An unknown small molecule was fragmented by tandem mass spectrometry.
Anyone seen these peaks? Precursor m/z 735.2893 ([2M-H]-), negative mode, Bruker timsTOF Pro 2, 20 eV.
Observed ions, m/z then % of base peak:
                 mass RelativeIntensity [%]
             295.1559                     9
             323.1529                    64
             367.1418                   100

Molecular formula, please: C19H20N4O4. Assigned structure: COc1ccc(C(NC(=O)c2cc(C)nc3c2c(C)nn3C)C(=O)O)cc1. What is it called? 2-(4-methoxyphenyl)-2-({1,3,6-trimethyl-1H-pyrazolo[3,4-b]pyridin-4-yl}formamido)acetic acid.
